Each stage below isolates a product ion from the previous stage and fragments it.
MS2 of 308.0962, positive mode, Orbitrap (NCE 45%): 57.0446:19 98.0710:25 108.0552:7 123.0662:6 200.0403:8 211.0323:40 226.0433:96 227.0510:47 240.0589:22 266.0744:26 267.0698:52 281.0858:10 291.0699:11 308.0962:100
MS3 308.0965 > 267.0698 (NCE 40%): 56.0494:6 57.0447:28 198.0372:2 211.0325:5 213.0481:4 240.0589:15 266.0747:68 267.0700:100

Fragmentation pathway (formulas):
C16H14N5S+ -(C2H3N)-> C14H11N4S+
ADDUCT	[M+H]+
FORMULA	C16H13N5S
SMILES	Cc1cc(N)n(-c2ncnc3scc(-c4ccccc4)c23)n1
NAME	5-methyl-2-(5-phenylthieno[2,3-d]pyrimidin-4-yl)pyrazol-3-amine
